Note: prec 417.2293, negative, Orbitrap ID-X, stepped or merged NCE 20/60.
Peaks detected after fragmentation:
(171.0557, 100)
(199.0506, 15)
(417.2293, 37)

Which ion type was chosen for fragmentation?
[M-H]-
Note: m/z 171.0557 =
C10H7N2O-
Write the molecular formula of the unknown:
C25H30N4O2
Functional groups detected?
amide, tertiary amine, benzene ring, pyrimidine
Structure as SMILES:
c1ccccc1CCCN1CCCN(C(=O)CCc2nc3ccccc3c(=O)[nH]2)CC1
